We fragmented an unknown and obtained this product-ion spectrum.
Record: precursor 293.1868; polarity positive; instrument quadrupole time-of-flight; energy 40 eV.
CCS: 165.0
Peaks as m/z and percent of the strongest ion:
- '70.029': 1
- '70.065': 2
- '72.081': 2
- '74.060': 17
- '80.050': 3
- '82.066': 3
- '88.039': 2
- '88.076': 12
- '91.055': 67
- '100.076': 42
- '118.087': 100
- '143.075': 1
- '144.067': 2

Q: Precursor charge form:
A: [M+H]+
Q: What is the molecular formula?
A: C16H24N2O3
Q: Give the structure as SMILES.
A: CCC(CNC(=O)N1CCOC(CO)C1)c1ccccc1
